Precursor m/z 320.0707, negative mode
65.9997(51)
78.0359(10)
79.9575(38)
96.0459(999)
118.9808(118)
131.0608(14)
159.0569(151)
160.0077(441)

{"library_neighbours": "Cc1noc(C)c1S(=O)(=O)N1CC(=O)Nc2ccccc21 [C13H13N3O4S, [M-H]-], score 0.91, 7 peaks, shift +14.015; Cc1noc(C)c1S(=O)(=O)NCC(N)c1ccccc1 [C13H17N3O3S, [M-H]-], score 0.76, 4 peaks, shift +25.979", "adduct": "[M-H]-", "formula": "C14H15N3O4S", "smiles": "Cc1noc(C)c1S(=O)(=O)N1c2ccccc2NC(=O)C1C", "instrument": "Bruker timsTOF Pro 2", "collision_energy": "40 eV", "ccs": "161.9"}
